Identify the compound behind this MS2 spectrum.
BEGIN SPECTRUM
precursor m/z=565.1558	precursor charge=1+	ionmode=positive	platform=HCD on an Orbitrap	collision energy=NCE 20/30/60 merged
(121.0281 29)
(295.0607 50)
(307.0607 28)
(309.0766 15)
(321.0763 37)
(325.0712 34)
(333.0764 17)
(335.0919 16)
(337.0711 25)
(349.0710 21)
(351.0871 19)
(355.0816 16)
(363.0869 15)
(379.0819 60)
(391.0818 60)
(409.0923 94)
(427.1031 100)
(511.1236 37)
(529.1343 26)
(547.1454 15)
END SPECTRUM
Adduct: [M+H]+
Neutral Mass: 564.1479
Fragments: 427.1031 C22H19O9+; 409.0923 C22H17O8+; 391.0818 C22H15O7+; 379.0819 C21H15O7+; 295.0607 C17H11O5+
Formula: C26H28O14
Class: Flavonoid glycosides
Np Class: Shikimates and Phenylpropanoids > Flavonoids > Flavones
Groups: phenol; alcohol; benzene ring
Name: Schaftoside
Smiles: O=c1cc(-c2ccc(O)cc2)oc2c(C3OCC(O)C(O)C3O)c(O)c(C3OC(CO)C(O)C(O)C3O)c(O)c12
Reported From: Passiflora incarnata, Vitex polygama, Vitex lucens, Viola philippica, among others
